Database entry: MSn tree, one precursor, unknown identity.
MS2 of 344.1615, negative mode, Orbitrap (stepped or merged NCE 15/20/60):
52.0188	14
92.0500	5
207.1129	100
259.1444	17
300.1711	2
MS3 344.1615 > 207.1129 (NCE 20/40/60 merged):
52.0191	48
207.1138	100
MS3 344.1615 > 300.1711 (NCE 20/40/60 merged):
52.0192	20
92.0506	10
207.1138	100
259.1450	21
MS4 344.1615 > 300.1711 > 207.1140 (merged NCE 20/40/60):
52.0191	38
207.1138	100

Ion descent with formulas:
C18H22N3O4- -(C7H7NO2)-> C11H15N2O2-
C18H22N3O4- -(CO2)-> C17H22N3O2- -(C6H7N)-> C11H15N2O2-
- Determine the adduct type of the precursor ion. [M-H]-
- Which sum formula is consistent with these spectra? C18H23N3O4
- Annotation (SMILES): CC1(C)CC(NC(=O)C2CC(C(=O)O)=NN2c2ccccc2)CCO1
